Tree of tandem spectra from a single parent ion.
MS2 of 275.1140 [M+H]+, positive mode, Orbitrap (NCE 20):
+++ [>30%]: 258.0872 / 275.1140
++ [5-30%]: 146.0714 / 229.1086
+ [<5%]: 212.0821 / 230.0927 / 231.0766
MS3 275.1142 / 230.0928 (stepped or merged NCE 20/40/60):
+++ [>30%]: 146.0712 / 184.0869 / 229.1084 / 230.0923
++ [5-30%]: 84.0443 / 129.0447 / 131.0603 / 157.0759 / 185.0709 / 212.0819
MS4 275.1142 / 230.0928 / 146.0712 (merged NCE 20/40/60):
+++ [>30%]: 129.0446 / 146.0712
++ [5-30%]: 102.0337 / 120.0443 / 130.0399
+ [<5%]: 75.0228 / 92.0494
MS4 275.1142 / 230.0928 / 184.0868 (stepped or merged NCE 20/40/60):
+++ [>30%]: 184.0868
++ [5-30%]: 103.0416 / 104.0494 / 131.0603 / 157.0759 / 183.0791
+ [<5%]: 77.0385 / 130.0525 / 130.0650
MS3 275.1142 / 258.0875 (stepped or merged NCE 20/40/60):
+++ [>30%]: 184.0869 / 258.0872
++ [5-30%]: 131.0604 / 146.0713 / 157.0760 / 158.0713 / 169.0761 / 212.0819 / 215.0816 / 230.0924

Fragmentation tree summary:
C13H15N4O3+, minus CH3NO gives C12H12N3O2+, minus C4H4O2 gives C8H8N3+
C13H15N4O3+, minus CH3NO gives C12H12N3O2+, minus CH2O2 gives C11H10N3+
C13H15N4O3+, minus H3N gives C13H12N3O3+
Formula	C13H14N4O3
Smiles	NC(=O)CCC(Nc1ncnc2ccccc12)C(=O)O
